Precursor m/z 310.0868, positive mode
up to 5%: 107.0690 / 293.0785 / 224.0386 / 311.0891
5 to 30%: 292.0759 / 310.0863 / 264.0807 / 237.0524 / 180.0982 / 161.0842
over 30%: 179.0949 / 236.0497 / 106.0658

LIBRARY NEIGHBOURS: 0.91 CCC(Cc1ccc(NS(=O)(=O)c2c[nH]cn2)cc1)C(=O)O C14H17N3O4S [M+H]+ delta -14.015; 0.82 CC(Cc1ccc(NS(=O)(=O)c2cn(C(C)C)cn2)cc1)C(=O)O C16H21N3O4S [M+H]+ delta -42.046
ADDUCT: [M+H]+
FORMULA: C13H15N3O4S
FRAGMENTS: 236.0497 C10H10N3O2S+, 179.0949 C10H13NO2+, 106.0658 C7H8N+
NAME: 3-[4-(1H-imidazole-4-sulfonamido)phenyl]-2-methylpropanoic acid
SMILES: CC(Cc1ccc(NS(=O)(=O)c2c[nH]cn2)cc1)C(=O)O
INSTRUMENT: Bruker timsTOF Pro 2
COLLISION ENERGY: 20 eV
CCS: 165.6
